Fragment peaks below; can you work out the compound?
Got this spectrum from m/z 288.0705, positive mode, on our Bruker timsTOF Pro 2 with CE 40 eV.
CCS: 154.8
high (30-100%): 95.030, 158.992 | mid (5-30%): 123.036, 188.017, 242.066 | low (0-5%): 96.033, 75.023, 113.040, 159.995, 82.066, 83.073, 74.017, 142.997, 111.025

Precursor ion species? [M+H]+
Neutral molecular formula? C12H14FNO4S
Can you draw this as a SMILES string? O=C(O)C1CCCN(S(=O)(=O)c2ccc(F)cc2)C1
